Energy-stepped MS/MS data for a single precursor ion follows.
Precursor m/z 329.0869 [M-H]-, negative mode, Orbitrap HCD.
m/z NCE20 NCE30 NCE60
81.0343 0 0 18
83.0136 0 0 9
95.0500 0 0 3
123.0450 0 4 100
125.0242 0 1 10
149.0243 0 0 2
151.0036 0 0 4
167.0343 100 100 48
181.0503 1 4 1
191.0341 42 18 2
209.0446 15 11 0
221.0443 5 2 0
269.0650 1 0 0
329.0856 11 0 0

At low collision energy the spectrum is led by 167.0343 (C8H7O4-); at high energy, 123.0450 (C7H7O2-) takes over.
Question: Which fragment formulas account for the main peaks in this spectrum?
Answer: 209.0446 C10H9O5-, 191.0341 C10H7O4-, 167.0343 C8H7O4-, 123.0450 C7H7O2-, 81.0343 C5H5O-
Question: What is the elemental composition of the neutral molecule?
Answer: C14H18O9
Question: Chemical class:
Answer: Organic oxygen compounds > Organooxygen compounds > Carbohydrates and carbohydrate conjugates
Question: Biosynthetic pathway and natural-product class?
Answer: Polyketides > Phloroglucinols > Acyl phloroglucinols
Question: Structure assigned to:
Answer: Phloracetophenone 4'-O-glucoside
Question: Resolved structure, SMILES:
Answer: CC(=O)c1c(O)cc(OC2OC(CO)C(O)C(O)C2O)cc1O
Question: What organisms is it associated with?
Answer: Rhododendron ferrugineum, Bursera simaruba
